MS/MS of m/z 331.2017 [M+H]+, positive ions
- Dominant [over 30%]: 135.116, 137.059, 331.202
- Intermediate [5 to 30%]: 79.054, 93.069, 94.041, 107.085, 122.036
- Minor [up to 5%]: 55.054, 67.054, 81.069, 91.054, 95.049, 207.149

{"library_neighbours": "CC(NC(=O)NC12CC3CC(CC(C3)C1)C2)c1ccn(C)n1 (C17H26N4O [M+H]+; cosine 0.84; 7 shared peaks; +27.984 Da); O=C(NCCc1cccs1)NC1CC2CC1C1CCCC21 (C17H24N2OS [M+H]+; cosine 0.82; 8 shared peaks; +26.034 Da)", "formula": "C19H26N2O3", "precursor_ion": "C19H27N2O3+", "diagnostic_ions": "91.054 = benzyl/tropylium", "rdbe": "8", "smiles": "COc1ccc(CNC(=O)NC23CC4CC(CC(C4)C2)C3)cc1O", "instrument": "Orbitrap ID-X", "collision_energy": "stepped or merged NCE 20/30/60"}
